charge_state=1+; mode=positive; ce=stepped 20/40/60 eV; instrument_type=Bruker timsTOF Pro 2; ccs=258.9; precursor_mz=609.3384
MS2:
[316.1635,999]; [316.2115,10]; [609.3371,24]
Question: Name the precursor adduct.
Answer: [2M+Na]+
Question: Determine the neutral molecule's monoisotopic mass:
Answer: 293.1739
Question: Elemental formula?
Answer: C15H23N3O3
